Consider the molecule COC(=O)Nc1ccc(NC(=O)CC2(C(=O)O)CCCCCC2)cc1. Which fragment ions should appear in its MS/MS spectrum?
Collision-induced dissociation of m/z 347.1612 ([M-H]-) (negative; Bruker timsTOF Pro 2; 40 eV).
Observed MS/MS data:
165.067 100 C8H9N2O2-
106.053 99
271.145 97 C16H19N2O2-
133.041 64 C7H5N2O-
303.172 26 C17H23N2O3-
181.087 23 C10H13O3-
272.080 20 C14H12N2O4-
329.149 16 C18H21N2O4-
